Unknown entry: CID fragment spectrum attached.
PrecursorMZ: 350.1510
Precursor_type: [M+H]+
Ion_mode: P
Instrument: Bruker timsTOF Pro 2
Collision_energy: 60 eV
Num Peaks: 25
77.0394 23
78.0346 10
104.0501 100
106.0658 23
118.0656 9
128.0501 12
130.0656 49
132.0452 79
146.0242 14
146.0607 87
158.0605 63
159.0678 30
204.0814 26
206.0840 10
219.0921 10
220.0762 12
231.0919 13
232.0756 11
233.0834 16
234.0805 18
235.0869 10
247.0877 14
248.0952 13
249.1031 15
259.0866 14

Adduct [M+H]+ -> M = 350.1510 - 1.0073 = 349.1437 Da
My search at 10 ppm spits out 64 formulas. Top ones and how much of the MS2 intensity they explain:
C20H19N3O3 +3.1 ppm, 100%
C10H17F2N9O3 +4.2 ppm, 85%
C15H20ClN7O +5.5 ppm, 82%
C14H20N7O2P +6.1 ppm, 98%
Most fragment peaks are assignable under C20H19N3O3, so it is kept (+3.1 ppm, RDBE 13).
Peak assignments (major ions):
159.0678 C10H9NO+, loss of C10H11N2O2
158.0605 C10H8NO+, loss of C10H12N2O2
146.0607 C9H8NO+, loss of C11H12N2O2
132.0452 C8H6NO+, loss of C12H14N2O2
130.0656 C9H8N+, loss of C11H12N2O3
106.0658 C7H8N+, loss of C13H12N2O3
104.0501 C7H6N+, loss of C13H14N2O3
Product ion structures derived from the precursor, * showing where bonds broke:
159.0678 *Cn1ccc(=O)c2ccccc21
158.0605 *Cn1ccc(=O)c2ccccc21
Structure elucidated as CN(C)C(=O)c1cccc(NC(=O)Cn2ccc(=O)c3ccccc32)c1; its formula is C20H19N3O3.
